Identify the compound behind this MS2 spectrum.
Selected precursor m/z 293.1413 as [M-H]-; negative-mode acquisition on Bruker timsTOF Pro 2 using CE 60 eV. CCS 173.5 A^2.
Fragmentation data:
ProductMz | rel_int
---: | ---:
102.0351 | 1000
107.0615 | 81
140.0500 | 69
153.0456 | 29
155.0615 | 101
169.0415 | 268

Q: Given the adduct [M-H]-, what is the neutral mass? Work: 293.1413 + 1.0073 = 294.1486 Da.
Within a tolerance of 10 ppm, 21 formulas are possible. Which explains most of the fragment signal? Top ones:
C17H18N4O +1.8 ppm, 100%
C14H19FN4O2 -2.1 ppm, 98%
C10H15FN10 +7.0 ppm, 83%
Note: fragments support C17H18N4O best. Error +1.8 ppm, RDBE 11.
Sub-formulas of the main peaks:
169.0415 C10H5N2O-, loss of C7H12N2
155.0615 C10H7N2-, loss of C7H10N2O
140.0500 C10H6N-, loss of C7H11N3O
107.0615 C6H7N2-, loss of C11H10N2O
102.0351 C7H4N-, loss of C10H13N3O
Fragments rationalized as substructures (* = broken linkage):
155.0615 *NC1(c2cccc(C#N)c2)CC1
140.0500 *C1(c2cccc(C#N)c2)CC1
107.0615 *C(C)Cc1cnc[nH]1
102.0351 *c1cccc(C#N)c1
Formula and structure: C17H18N4O; CC(Cc1cnc[nH]1)C(=O)NC1(c2cccc(C#N)c2)CC1
